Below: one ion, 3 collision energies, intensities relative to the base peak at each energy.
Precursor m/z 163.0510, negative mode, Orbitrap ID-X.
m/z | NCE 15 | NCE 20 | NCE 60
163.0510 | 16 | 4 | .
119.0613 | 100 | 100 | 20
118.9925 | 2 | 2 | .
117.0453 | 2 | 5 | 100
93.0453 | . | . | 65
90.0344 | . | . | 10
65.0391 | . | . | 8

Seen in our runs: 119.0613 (C7H7N2-) tops the low-energy scan, 117.0453 (C7H5N2-) tops the high-energy scan.
The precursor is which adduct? [M-H]-
Assign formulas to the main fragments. 119.0613 C7H7N2-; 117.0453 C7H5N2-; 93.0453 C5H5N2-
State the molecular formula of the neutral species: C8H8N2O2
Annotation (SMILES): O=C(O)c1cncnc1C1CC1
What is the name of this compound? 4-cyclopropylpyrimidine-5-carboxylic acid
